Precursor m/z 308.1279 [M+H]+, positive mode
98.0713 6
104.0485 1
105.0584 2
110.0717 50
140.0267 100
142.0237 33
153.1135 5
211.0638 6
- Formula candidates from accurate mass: C6H20Cl2FN9 (+1.1 ppm), C14H18ClN5O (+2.1 ppm), C12H17N7OS (-2.9 ppm), C14H26ClNS2 (+3.6 ppm), C13H22ClNO5 (+6.4 ppm); 39 CHNOPSFCl formulas within 10 ppm
- Elemental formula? C14H18ClN5O
- Notes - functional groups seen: amide; tertiary amine; benzene ring; aryl chloride
- Proposed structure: N(C(=O)CN(C)Cc1nnc(C)n1C)c1ccc(Cl)cc1
- Instrument: Bruker timsTOF Pro 2
- Which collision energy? 40 eV
- Collision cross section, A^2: 178.6
